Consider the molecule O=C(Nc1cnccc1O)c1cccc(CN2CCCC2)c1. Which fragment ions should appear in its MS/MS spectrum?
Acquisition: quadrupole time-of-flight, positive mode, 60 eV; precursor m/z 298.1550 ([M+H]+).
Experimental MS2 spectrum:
91.0550, int 1.00 (C7H7+) | 90.0473, int 0.65 (C7H6+) | 89.0398, int 0.32 (C7H5+)
137.0351, int 0.26 (C6H5N2O2+) | 119.0494, int 0.25 (C8H7O+) | 210.0796, int 0.24 (C13H10N2O+)
118.0421, int 0.14 | 181.0769, int 0.08 (C12H9N2+) | 156.0453, int 0.07 (C10H6NO+)
184.0637, int 0.07 (C11H8N2O+) | 128.0503, int 0.06 (C9H6N+) | 197.0723, int 0.06 (C12H9N2O+)
127.0545, int 0.05 (C10H7+) | 82.0293, int 0.05 | 185.0728, int 0.04 (C11H9N2O+)
198.0820, int 0.04
